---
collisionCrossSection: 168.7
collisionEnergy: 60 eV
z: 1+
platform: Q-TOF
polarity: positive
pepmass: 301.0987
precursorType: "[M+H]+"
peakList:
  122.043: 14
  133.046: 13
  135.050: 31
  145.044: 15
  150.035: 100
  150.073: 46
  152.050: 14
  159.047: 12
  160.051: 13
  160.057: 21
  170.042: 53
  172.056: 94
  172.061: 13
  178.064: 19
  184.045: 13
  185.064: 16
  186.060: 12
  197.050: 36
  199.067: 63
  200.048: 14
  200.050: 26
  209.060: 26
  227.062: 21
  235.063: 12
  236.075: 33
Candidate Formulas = C16H13FN2O3 (+1.3 ppm), C13H14F2N2O4 (-2.5 ppm), C13H20ClF3S (-4.0 ppm), C12H19ClF2O4 (-8.6 ppm); 51 CHNOPSFCl formulas within 10 ppm
Formula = C16H13FN2O3
Rdbe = 11
Smiles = O=C(O)c1ccc(C(=O)N2CCCc3cc(F)ccc32)cn1
